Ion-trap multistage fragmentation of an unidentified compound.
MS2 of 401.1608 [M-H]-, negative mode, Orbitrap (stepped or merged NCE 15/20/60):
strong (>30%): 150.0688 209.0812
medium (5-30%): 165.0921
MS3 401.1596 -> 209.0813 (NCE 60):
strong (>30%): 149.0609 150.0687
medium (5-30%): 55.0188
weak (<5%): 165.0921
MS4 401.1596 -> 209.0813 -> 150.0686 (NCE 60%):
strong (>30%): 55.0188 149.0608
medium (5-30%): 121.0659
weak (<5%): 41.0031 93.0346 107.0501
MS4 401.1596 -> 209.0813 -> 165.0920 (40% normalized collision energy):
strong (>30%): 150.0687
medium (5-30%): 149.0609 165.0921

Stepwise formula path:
C22H25O7- -(C11H12O3)-> C11H13O4- -(C2H3O2)-> C9H10O2-
C22H25O7- -(C11H12O3)-> C11H13O4- -(CO2)-> C10H13O2-
FORMULA: C22H26O7
NAME: 4-(4-hydroxy-2-methoxy-3,5,6-trimethylbenzoyl)oxy-2-methoxy-3,5,6-trimethylbenzoic acid
SMILES: COc1c(C)c(O)c(C)c(C)c1C(=O)Oc1c(C)c(C)c(C(=O)O)c(OC)c1C
